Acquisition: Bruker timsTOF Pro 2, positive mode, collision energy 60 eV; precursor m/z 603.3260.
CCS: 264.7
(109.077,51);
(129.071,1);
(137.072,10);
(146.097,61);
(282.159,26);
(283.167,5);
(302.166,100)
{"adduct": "[2M+H]+", "formula": "C17H20FN3O", "fragments": "302.166 C17H21FN3O+; 282.159 C17H20N3O+; 146.097 C10H12N+", "groups": "amide, benzene ring, pyrrolidine, pyrazole", "smiles": "C(=O)(Cc1c(C)n[nH]c1C)N1CCC(F)(c2ccccc2)C1"}
